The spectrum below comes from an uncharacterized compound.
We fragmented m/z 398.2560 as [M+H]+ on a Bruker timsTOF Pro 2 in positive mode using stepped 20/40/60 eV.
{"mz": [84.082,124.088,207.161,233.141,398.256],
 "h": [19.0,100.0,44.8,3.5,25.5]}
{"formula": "C22H31N5O2", "smiles": "CCOc1ccccc1CCNC(=O)N1CCCCC1c1nnc2n1CCCC2"}
